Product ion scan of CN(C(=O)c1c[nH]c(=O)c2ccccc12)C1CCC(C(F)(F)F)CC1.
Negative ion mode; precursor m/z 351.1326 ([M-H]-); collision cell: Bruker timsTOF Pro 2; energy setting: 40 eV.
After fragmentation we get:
143.037[0.25]
144.045[0.32]
171.033[0.08]
185.036[0.03]
199.051[0.20]
201.067[0.15]
351.132[1.00]
Ion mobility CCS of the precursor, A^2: 189.9
